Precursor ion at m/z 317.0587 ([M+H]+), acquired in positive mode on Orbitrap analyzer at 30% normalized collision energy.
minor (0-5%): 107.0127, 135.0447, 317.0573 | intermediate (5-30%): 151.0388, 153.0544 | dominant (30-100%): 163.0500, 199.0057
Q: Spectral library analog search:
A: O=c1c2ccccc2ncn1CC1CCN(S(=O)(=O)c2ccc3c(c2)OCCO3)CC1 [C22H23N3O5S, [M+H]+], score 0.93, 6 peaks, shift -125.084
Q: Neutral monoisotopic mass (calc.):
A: 316.0518
Q: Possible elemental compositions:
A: C15H12N2O4S (-1.1 ppm), C9H11F3N2O7 (-1.3 ppm), C13H6F2N6O2 (-1.9 ppm), C10H15F3N2O2S2 (-4.1 ppm); 42 CHNOPSFCl formulas within 5 ppm
Q: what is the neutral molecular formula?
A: C15H12N2O4S
Q: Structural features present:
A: benzene ring; imidazole
Q: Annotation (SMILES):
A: O=S(=O)(c1ccc2c(c1)OCCO2)n1cnc2ccccc21
